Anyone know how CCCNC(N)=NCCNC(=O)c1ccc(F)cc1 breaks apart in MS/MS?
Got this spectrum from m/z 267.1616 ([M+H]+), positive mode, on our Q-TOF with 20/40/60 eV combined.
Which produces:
below 5%: 208.089 [C10H11FN3O+]
5-30%: 102.103 [C4H12N3+] / 183.093 / 250.135 [C13H17FN3O+]
above 30% of base peak: 95.030 [C6H4F+] / 123.025 [C7H4FO+] / 166.067 [C9H9FNO+] / 267.162 [C13H20FN4O+]
Collision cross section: 166.1
